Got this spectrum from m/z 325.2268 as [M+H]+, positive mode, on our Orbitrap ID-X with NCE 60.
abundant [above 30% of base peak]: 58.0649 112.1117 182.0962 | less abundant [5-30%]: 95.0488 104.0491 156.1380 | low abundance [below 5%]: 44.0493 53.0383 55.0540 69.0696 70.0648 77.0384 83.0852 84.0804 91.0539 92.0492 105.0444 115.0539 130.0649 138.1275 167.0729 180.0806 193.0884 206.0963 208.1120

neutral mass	324.2202
precursor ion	C21H29N2O+
fragments	182.0962 C13H12N+, 112.1117 C7H14N+, 58.0649 C3H8N+
formula	C21H28N2O
groups	alcohol; tertiary amine; aniline nitrogen; benzene ring
smiles	OC(CN1CCCCCC1)CN(c1ccccc1)c1ccccc1
